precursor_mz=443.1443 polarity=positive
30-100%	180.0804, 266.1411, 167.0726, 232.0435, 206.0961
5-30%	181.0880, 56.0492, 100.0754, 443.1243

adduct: [M+H]+
neutral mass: 442.1363
formula: C23H23FN2O4S
smiles: O=S(=O)(c1ccc(F)cc1)N(CCO)CC(O)Cn1c2ccccc2c2ccccc21
instrument: Orbitrap ID-X
collision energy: NCE 30
